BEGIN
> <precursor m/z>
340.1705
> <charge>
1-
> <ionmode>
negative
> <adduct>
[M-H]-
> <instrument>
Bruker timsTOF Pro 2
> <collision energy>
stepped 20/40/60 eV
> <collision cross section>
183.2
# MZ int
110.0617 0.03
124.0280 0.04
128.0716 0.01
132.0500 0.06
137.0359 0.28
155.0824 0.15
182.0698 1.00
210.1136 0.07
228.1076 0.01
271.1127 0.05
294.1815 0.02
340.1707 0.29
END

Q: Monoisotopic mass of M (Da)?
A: 341.1773
Q: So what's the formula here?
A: C16H27N3O3S
Q: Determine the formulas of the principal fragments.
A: 132.0500 C5H10NOS-; 110.0617 C6H8NO-
Q: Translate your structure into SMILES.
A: CCC(SC)C(=O)NC(c1nc(C(C)C)no1)C1CCOCC1
Q: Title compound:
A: 2-(methylsulfanyl)-N-[(oxan-4-yl)[3-(propan-2-yl)-1,2,4-oxadiazol-5-yl]methyl]butanamide
